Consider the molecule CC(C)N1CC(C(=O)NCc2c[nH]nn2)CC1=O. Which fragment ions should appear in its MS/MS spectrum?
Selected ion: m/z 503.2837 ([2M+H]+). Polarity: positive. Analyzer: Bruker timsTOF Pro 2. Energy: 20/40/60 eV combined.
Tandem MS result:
(252.1464 100) [C11H18N5O2+] (153.0652 12) [C7H9N2O2+] (136.0401 9) [C7H6NO2+] (181.0707 6) [C7H9N4O2+] (71.0619 6) (72.0813 4) [C4H10N+] (99.0652 3) [C3H7N4+] (112.0391 3) [C5H6NO2+] (210.1003 2) [C8H12N5O2+] (183.1139 2) [C9H15N2O2+] (126.0922 2) [C7H12NO+]
CCS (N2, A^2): 207.6
